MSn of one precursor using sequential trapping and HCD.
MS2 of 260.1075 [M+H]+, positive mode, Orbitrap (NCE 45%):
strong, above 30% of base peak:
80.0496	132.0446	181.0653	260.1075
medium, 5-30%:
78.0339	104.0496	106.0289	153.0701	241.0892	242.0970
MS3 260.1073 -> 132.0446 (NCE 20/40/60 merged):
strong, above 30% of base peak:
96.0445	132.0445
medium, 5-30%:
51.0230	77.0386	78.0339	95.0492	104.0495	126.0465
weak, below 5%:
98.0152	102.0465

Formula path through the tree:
C18H14NO+ -(C10H8)-> C8H6NO+
formula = C18H13NO
smiles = c1cccc2cc(C=CC(=O)c3cccnc3)ccc12
